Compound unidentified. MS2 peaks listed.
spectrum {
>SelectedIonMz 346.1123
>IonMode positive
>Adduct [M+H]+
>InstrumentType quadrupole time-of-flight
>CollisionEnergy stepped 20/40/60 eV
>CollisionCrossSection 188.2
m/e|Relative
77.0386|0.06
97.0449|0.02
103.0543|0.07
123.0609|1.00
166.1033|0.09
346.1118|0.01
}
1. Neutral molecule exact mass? 345.1044
2. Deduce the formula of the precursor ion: C18H18ClFN3O+
3. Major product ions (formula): 166.1033 C10H13FN+, 123.0609 C8H8F+, 103.0543 C8H7+
4. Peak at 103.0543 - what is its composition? C8H7+
5. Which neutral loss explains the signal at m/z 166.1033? C8H5ClN2O
6. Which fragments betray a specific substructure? 77.0386 = phenyl
7. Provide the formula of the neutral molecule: C18H17ClFN3O
8. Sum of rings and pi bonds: 11
9. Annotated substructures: secondary amine, benzene ring, aryl fluoride, aryl chloride
10. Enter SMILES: Cc1cc(CNC(C)c2noc(-c3ccc(Cl)cc3)n2)ccc1F
